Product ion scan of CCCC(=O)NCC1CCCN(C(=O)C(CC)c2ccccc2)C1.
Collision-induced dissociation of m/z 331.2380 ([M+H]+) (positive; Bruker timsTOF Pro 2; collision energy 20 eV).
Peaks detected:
-----
91.055 ... 4.4 = C7H7+;
96.082 ... 3.4 = C6H10N+;
98.097 ... 8.5 = C6H12N+;
119.086 ... 11.8 = C9H11+;
167.156 ... 21.8 = C10H19N2+;
185.166 ... 100.0 = C10H21N2O+;
244.170 ... 16.0 = C16H22NO+;
261.197 ... 36.4 = C16H25N2O+;
331.238 ... 83.5 = C20H31N2O2+
-----
